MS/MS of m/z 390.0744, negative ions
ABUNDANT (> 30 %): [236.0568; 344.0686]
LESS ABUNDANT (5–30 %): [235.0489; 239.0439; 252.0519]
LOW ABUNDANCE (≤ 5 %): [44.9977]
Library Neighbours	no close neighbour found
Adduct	[M+HCOO]-
Neutral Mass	345.0759
Formula	C14H14F3N3O2S
Fragments	344.0686 C14H13F3N3O2S-, 235.0489 C12H6F3N2-
Smiles	CN(C)S(=O)(=O)c1ccc(Nc2cccc(C(F)(F)F)c2)nc1
Instrument	Orbitrap ID-X
Collision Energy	stepped or merged NCE 15/20/60
